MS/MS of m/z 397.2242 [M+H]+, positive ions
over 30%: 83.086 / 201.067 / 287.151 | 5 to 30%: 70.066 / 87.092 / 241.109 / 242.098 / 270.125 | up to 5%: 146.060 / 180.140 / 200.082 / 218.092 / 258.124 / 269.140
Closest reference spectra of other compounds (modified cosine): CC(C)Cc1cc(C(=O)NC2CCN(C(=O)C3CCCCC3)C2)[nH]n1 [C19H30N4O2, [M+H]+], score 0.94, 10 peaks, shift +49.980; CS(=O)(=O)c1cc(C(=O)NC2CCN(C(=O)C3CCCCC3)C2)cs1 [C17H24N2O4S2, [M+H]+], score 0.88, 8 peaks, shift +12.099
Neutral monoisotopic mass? 396.2161
Molecular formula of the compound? C22H28N4O3
Lost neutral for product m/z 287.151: C7H10O
What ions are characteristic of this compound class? 70.066 = pyrrolinium (proline/pyrrolidine immonium)
Compound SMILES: COc1ccc(-c2cc(C(=O)NC3CCN(C(=O)C4CCCCC4)C3)[nH]n2)cc1
Instrument: Bruker timsTOF Pro 2
Energy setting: 40 eV
CCS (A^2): 208.3
